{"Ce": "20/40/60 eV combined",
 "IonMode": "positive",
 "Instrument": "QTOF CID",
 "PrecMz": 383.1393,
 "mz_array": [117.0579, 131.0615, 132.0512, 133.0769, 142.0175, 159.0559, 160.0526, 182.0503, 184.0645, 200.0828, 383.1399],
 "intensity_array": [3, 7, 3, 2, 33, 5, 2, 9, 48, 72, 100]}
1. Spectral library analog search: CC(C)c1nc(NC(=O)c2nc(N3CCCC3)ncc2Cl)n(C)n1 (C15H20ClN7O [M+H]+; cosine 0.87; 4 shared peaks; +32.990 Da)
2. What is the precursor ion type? [M+H]+
3. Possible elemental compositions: C15H20FN6O3P (+0.4 ppm), C19H19ClN6O (+3.0 ppm), C12H15F5N8O (+8.2 ppm); 130 CHNOPSFCl formulas within 10 ppm
4. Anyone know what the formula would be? C19H19ClN6O
5. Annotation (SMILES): Cc1cc(NC(=O)c2nc(N3CCCC3)ncc2Cl)n(-c2ccccc2)n1
